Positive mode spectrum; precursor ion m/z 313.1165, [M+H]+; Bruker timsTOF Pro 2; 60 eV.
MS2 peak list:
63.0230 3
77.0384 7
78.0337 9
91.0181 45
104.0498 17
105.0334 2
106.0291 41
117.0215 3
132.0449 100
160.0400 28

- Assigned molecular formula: C15H15F3N2O2
- SMILES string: Cc1nc2c(C(=O)N(CC(F)(F)F)C3CCC3)cccc2o1
- Compound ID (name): N-cyclobutyl-2-methyl-N-(2,2,2-trifluoroethyl)-1,3-benzoxazole-4-carboxamide
